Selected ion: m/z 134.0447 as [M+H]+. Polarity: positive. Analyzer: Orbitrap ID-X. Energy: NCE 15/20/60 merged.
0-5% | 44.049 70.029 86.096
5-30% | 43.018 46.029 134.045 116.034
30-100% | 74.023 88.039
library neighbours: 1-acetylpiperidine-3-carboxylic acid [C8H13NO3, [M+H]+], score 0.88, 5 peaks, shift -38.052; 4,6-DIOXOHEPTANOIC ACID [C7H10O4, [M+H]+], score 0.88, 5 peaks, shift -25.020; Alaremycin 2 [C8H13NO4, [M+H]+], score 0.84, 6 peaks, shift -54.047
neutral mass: 133.0375
formula: C4H7NO4
class: Amino acids, peptides, and analogues
np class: Amino acids and Peptides / Small peptides
smiles: NC(CC(=O)O)C(=O)O
reported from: Caenorhabditis elegans, Homo sapiens, Escherichia coli, Chondria armata and 19 more
